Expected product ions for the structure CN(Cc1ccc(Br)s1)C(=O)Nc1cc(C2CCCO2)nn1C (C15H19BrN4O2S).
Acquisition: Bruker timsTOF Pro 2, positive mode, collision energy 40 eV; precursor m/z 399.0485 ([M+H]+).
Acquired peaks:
```text
194.093   463;
176.083   999;
174.922   320;
174.066   21;
164.083   69;
150.068   25;
137.060   22;
136.051   71;
135.056   90;
134.072   23;
133.076   72;
106.066   23
```
